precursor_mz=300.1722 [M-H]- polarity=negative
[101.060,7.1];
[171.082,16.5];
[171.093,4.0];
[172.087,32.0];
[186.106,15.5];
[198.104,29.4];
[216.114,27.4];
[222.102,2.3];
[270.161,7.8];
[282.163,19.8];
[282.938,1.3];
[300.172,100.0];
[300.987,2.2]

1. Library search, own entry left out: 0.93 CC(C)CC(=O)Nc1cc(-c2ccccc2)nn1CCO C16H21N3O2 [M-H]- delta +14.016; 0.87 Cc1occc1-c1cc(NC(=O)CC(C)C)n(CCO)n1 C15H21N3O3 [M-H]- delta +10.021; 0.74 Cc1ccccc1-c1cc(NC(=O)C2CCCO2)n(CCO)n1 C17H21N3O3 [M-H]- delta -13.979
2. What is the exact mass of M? 301.1790
3. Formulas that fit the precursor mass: C17H23N3O2 (+1.5 ppm), C16H28ClNO2 (-4.6 ppm), C15H22F3N3 (+9.6 ppm); 15 CHNOPSFCl formulas within 10 ppm
4. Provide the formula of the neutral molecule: C17H23N3O2
5. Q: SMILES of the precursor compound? Cc1ccccc1-c1cc(NC(=O)CC(C)C)n(CCO)n1
6. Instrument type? Bruker timsTOF Pro 2
7. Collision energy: stepped 20/40/60 eV
8. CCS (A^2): 188.4
